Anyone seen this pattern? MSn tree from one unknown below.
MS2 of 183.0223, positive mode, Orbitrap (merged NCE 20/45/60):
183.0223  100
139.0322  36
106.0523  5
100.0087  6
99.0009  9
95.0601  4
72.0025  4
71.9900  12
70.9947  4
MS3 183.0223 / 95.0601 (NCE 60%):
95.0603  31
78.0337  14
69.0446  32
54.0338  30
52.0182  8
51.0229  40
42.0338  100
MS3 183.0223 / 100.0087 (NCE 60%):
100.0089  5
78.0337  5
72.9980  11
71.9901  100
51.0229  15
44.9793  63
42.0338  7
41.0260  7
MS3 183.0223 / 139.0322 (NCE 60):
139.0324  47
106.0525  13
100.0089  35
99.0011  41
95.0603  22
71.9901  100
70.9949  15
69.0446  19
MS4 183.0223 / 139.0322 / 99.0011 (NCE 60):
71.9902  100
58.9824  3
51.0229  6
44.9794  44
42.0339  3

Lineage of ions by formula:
C7H7N2O2S+, minus CO2 gives C6H7N2S+, minus C3H4 gives C3H3N2S+
ADDUCT	[M+H]+
FORMULA	C7H6N2O2S
SMILES	Cc1csc2ncc(C(=O)O)n12
